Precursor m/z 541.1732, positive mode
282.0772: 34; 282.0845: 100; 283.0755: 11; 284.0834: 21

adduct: [2M+Na]+
formula: C11H12F3N3O
instrument: Bruker timsTOF Pro 2
collision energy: 20 eV
ccs: 237.2
